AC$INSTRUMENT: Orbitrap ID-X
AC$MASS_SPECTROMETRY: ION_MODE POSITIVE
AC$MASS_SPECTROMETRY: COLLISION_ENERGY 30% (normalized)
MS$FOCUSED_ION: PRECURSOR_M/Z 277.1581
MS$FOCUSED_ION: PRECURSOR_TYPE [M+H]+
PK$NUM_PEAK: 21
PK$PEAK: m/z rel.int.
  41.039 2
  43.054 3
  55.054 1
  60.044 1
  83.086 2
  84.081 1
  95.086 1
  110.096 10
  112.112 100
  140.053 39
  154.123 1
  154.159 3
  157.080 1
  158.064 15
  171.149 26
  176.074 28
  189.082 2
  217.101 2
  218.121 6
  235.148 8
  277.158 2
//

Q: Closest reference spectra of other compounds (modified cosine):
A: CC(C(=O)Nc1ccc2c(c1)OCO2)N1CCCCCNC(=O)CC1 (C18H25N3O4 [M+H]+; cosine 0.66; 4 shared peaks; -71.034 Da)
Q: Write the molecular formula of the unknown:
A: C12H24N2O3S
Q: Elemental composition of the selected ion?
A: C12H25N2O3S+
Q: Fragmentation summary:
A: 235.148 C10H23N2O2S+, 218.121 C10H20NO2S+, 176.074 C7H14NO2S+, 171.149 C9H19N2O+, 158.064 C7H12NOS+, 140.053 C7H10NS+, 112.112 C7H14N+, 110.096 C7H12N+
Q: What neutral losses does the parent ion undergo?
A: C2H2O (ketene) to 235.148
Q: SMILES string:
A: CCC1CN(S(=O)(=O)C(C)C)CCC1NC(C)=O
